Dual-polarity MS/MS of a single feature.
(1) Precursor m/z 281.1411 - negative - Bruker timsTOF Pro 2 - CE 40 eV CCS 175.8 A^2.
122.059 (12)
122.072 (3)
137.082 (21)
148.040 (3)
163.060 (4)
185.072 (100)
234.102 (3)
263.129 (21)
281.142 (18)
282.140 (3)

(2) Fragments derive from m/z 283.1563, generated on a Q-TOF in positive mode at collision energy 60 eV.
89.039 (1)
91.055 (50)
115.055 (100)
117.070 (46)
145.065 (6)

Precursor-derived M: 282.1484 from 281.1411 as [M-H]-, 282.1490 from 283.1563 as [M+H]+.
FORMULA	C16H18N4O
FRAGMENTS	from the [M-H]- precursor, 263.129 C16H15N4-; 137.082 C6H9N4-
SMILES	Cn1c(NC(=O)c2cccc3c2CCC3)nnc1C1CC1
